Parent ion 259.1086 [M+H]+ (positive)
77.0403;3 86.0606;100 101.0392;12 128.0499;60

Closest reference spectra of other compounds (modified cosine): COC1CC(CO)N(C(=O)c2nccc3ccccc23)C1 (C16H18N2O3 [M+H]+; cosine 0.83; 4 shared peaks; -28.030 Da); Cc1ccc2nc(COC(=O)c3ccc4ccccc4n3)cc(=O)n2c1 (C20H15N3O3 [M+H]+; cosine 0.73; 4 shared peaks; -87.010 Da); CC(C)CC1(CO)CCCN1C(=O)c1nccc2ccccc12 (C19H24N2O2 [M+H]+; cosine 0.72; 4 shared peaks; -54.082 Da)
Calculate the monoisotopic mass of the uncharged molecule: 258.1004
Molecular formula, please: C14H14N2O3
Precursor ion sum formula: C14H15N2O3+
From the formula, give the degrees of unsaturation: 9
Known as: 3-carbamoylpropyl isoquinoline-1-carboxylate
Best-matching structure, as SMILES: NC(=O)CCCOC(=O)c1nccc2ccccc12
Instrument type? Bruker timsTOF Pro 2
Collision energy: 60 eV
Collision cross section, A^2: 152.1
